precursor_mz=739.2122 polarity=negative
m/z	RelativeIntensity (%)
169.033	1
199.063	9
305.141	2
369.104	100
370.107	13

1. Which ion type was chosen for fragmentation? [2M-H]-
2. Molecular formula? C18H18N4O3S
3. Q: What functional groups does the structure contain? amide; sulfone; benzene ring
4. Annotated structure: Cc1nc(-c2cccc(NC(=O)c3cc(S(C)(=O)=O)ccc3C)c2)n[nH]1
5. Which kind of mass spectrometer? Bruker timsTOF Pro 2
6. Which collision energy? stepped 20/40/60 eV
7. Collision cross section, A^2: 263.5
